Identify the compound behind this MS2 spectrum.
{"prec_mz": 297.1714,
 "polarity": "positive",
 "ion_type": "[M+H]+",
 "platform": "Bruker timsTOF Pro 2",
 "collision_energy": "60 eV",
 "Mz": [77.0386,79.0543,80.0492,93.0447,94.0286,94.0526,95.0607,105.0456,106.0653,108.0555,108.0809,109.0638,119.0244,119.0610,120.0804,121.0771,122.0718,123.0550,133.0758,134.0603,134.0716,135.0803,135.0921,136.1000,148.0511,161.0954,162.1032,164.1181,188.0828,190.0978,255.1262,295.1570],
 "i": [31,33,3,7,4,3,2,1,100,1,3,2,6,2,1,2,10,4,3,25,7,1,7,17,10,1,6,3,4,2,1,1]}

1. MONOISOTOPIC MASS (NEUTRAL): 296.1637
2. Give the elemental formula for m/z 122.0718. C6H8N3+
3. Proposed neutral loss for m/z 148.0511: C10H15N
4. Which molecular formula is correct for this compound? C17H20N4O
5. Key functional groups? amide, aniline nitrogen, pyridine, pyrrolidine
6. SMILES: Cc1ccc(C(=O)Nc2ccc(N3CCCC3)nc2)c(C)n1
